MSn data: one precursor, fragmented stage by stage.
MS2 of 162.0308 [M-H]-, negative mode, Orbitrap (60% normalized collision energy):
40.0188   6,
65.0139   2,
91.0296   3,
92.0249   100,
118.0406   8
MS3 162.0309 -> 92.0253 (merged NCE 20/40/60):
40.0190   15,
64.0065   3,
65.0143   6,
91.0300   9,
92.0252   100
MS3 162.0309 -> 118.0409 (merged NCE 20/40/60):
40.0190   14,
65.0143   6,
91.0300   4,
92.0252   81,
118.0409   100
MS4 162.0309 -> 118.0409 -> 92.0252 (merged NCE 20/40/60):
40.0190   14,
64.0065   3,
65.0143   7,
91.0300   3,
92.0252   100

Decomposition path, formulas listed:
C7H4N3O2- -(CO2)-> C6H4N3- -(C2H2)-> C4H2N3-
formula: C7H5N3O2
smiles: O=C(O)c1cnc2nccn2c1
name: IMIDAZO[1,2-A]PYRIMIDINE-6-CARBOXYLIC ACID
